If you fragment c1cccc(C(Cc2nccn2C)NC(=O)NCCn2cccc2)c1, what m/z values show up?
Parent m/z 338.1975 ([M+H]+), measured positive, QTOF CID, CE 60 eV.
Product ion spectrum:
77.0385[5%] "C6H5+"
79.0542[7%] "C6H7+"
81.0450[8%] "C4H5N2+"
83.0607[9%] "C4H7N2+"
91.0547[7%] "C7H7+"
95.0610[6%] "C5H7N2+"
96.0685[9%] "C5H8N2+"
97.0768[37%] "C5H9N2+"
103.0551[10%] "C8H7+"
106.0660[14%] "C7H8N+"
115.0549[12%]
117.0703[7%]
130.0660[6%] "C9H8N+"
144.0814[10%]
169.0763[17%] "C11H9N2+"
170.0839[11%] "C11H10N2+"
183.0921[16%] "C12H11N2+"
185.1080[100%] "C12H13N2+"
Collision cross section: 179.9
